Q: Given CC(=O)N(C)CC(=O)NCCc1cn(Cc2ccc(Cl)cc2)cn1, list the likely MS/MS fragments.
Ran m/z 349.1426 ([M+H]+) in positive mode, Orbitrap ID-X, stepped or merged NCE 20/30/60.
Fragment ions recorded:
major (over 30%) at m/z 44.0493, 114.0547, 125.0150, 236.0949.
moderate (5 to 30%) at m/z 86.0597, 219.0684, 307.1322, 331.1319, 349.1423.
minor (up to 5%) at m/z 246.0794.
